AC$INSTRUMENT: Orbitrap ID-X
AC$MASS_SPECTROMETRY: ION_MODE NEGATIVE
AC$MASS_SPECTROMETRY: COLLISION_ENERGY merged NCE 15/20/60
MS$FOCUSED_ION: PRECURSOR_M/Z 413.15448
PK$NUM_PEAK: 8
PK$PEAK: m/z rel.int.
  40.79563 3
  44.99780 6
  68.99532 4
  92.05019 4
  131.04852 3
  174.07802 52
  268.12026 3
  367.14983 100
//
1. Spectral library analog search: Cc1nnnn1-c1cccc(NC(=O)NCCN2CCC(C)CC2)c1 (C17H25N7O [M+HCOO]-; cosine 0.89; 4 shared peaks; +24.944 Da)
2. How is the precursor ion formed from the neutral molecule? [M+HCOO]-
3. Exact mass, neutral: 368.1572
4. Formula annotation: C16H19F3N6O
5. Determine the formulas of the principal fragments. 367.14983 C16H18F3N6O-, 174.07802 C8H8N5-, 92.05019 C6H6N-, 68.99532 CF3-
6. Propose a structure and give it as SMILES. C(=O)(NCC(F)(F)F)C1CCN(c2ccc(-c3ccnn3C)nn2)CC1
